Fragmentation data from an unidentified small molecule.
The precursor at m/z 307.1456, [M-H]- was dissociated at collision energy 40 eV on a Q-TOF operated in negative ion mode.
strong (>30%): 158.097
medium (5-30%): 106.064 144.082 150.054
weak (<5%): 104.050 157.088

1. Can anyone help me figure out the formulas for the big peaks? 158.097 C11H12N-; 144.082 C10H10N-; 106.064 C7H8N-
2. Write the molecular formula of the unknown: C19H20N2O2
3. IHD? 11
4. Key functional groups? carboxylic acid, secondary amine, benzene ring, indole
5. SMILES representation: Cc1cc(C)c2cc(CNCc3ccc(C(=O)O)cc3)[nH]c2c1
